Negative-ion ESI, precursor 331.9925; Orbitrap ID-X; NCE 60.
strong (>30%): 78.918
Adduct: [M-H]-. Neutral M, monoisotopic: 333.0001. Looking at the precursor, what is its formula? C15H11BrNO3-. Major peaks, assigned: 78.918 Br-. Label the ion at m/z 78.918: Br-. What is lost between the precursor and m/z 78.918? C15H11NO3. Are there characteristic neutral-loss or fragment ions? 78.918 = bromide. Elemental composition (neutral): C15H12BrNO3. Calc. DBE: 10. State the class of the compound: Benzophenones. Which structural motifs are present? carboxylic acid, ketone, aniline nitrogen, benzene ring, aryl bromide. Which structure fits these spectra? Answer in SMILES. Nc1c(CC(=O)O)cccc1C(=O)c1ccc(Br)cc1. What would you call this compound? Bromfenac.
